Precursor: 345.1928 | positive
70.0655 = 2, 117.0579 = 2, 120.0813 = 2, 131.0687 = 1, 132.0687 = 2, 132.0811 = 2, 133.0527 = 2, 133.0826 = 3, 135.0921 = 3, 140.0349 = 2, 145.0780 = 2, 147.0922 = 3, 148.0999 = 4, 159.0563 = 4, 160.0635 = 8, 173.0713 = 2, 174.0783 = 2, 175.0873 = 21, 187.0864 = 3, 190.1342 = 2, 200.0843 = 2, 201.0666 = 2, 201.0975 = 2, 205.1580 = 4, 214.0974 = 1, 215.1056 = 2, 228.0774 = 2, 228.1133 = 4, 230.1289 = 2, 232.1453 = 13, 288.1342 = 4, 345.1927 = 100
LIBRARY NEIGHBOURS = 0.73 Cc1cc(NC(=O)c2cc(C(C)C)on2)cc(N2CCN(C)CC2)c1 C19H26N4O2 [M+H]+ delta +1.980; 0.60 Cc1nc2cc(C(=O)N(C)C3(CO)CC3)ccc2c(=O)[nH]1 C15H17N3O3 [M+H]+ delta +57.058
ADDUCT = [M+H]+
FORMULA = C18H24N4O3
SMILES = COCc1cc(C(=O)Nc2cc(C)cc(N3CCN(C)CC3)c2)no1
INSTRUMENT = Bruker timsTOF Pro 2
COLLISION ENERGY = 20/40/60 eV combined
CCS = 191.7
